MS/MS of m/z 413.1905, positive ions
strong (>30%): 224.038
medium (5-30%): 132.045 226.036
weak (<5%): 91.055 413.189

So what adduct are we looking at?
[M+H]+
State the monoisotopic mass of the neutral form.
412.1821
Which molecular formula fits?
C23H28N2O3S
Molecular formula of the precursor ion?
C23H29N2O3S+
Marker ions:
91.055 = benzyl/tropylium
Connectivity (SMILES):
c1ccc(C(CC)C2CCCN2C(=O)c2ccc(N3CCCS3(=O)=O)cc2)cc1
Known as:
2-{4-[2-(1-phenylpropyl)pyrrolidine-1-carbonyl]phenyl}-1lambda6,2-thiazolidine-1,1-dione
MS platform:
Bruker timsTOF Pro 2
CE:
40 eV
Collision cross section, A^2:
203.4
